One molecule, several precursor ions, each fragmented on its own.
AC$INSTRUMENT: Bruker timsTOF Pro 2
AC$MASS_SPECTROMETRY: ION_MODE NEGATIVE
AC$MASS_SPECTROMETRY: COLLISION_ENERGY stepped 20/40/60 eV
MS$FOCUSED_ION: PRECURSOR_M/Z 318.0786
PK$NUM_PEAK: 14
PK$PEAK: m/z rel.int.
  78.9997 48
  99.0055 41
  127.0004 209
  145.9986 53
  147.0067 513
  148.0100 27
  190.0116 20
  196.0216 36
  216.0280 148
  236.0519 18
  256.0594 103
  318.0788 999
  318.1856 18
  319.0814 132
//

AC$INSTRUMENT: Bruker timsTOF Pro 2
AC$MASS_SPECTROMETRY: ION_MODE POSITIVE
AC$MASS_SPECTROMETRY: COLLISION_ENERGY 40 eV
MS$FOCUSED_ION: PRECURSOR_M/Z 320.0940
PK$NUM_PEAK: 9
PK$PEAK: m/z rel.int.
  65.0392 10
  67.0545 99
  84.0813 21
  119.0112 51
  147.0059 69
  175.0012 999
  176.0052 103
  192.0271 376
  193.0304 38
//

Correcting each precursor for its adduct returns 319.0859 from 318.0786 as [M-H]-, 319.0867 from 320.0940 as [M+H]+.
formula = C14H16F3NO2S
fragments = from the [M-H]- precursor, 256.0594 C12H9F3NO2-, 216.0280 C9H5F3NO2-, 147.0067 C6H2F3O-, 145.9986 C6HF3O-, 127.0004 C6HF2O-
smiles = CCSC1CCC(NC(=O)c2cc(F)c(F)c(O)c2F)C1
